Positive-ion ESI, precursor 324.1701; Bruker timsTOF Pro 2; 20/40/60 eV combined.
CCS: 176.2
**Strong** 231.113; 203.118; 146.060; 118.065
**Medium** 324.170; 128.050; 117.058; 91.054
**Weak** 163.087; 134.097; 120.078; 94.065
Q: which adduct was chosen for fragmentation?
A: [M+H]+
Q: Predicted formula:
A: C19H21N3O2
Q: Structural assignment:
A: CC(C)(NC(=O)C1CC1c1cccnc1)C(=O)Nc1ccccc1
